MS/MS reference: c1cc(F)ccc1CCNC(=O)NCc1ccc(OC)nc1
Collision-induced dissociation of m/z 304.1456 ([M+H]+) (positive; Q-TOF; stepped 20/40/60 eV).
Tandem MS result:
{"mz": [165.066,304.146,108.045,133.040,122.060,105.045,150.043,78.034,139.087,106.029,110.060,94.065,80.050], "intensity": [1.00,0.79,0.20,0.20,0.12,0.07,0.07,0.05,0.04,0.04,0.03,0.02,0.02]}
